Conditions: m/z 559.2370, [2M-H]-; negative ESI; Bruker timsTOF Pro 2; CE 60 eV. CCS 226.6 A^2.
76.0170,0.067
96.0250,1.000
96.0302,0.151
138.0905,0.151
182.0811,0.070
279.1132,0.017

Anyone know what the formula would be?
C14H17FN2O3
Q: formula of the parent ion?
C28H33F2N4O6-
Please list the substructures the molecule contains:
carboxylic acid; amide; pyridine; aryl fluoride
Chemical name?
2-[1-(3-fluoropyridine-4-carbonyl)azepan-4-yl]acetic acid
Q: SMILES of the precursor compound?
O=C(O)CC1CCCN(C(=O)c2ccncc2F)CC1
